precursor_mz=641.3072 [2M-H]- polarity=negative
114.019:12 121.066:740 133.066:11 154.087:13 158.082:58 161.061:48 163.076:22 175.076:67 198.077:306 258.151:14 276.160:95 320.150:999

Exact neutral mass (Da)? 321.1576. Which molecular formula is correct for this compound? C17H23NO5. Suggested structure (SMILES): c1cc(OCC(=O)N(CC(=O)O)C2CCOCC2)c(C)cc1C. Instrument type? Bruker timsTOF Pro 2. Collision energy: 40 eV. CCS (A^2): 253.7.
